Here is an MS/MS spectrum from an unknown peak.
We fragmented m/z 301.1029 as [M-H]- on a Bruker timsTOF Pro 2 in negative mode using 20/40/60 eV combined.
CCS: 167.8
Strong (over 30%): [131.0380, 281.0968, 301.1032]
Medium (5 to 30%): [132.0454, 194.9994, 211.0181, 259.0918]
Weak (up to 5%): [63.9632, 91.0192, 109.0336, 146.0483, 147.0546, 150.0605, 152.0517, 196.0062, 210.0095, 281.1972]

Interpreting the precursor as [M-H]- gives M = 301.1029 + 1.0073, i.e. 302.1102 Da.
50 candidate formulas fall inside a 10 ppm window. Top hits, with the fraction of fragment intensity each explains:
C13H19FN2O3S +0.4 ppm, 100%
C7H20FN6O2PS +3.9 ppm, 93%
C13H16F2N2O4 +7.8 ppm, 95%
Anyone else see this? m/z 63.9632 fits O2S- from C13H19FN2O3S but nothing from C13H16F2N2O4.
On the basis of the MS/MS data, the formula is C13H19FN2O3S (+0.4 ppm; 5 rings and double bonds).
Formulas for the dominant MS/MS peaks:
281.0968 C13H17N2O3S-, loss of hydrogen fluoride (FH)
259.0918 C11H16FN2O2S-, loss of ketene (C2H2O)
211.0181 C8H7N2O3S-, loss of C5H11F
196.0062 C8H6NO3S-, loss of C5H12FN
194.9994 C8H5NO3S-, loss of C5H13FN
132.0454 C8H6NO-, loss of C5H12FNO2S
131.0380 C8H5NO-, loss of C5H13FNO2S
Possible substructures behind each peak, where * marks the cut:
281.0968 *c1ccc(S(=O)(=O)NC(C)(C)CC)cc1NC(C)=O
259.0918 *Nc1cc(S(=O)(=O)NC(C)(C)CC)ccc1F
211.0181 *NS(=O)(=O)c1ccc(*)c(NC(C)=O)c1
196.0062 *c1ccc(S(*)(=O)=O)cc1NC(C)=O
What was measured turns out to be CCC(C)(C)NS(=O)(=O)c1ccc(F)c(NC(C)=O)c1, i.e. C13H19FN2O3S.
